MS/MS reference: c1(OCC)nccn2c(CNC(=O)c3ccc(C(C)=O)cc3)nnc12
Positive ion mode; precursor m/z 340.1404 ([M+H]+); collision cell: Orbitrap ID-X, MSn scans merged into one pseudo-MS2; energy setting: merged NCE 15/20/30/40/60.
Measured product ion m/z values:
- large [30-100%]: 340.140 147.044
- medium [5-30%]: 312.109 177.077 149.046 137.046 119.049 91.054 65.038
- small [0-5%]: 137.059 82.040 43.018
